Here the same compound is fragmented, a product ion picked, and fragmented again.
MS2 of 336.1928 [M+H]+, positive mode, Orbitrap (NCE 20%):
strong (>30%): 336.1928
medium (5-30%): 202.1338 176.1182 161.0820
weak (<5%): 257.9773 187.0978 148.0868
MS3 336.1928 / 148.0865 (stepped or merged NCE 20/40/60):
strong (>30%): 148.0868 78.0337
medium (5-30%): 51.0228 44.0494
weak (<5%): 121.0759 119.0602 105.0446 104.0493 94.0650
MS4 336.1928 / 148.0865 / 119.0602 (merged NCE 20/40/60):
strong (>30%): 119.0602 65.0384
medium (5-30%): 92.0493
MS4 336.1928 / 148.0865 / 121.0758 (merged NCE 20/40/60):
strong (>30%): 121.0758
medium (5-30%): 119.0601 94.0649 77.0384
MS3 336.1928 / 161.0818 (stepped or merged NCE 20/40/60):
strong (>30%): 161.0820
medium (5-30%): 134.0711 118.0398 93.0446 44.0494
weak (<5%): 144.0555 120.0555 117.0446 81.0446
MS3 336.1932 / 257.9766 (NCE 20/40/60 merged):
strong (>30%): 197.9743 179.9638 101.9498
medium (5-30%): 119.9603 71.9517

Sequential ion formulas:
C18H22N7+, minus C10H12N4 gives C8H10N3+, minus CH3N gives C7H7N2+
C18H22N7+, minus C10H12N4 gives C8H10N3+, minus CHN gives C7H9N2+
C18H22N7+, minus C10H13N3 gives C8H9N4+
- Which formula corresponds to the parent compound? C18H21N7
- Structure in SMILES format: c1nc(C2CCC2)cc(N2CCN(c3ncnc4cc[nH]c34)CC2)n1
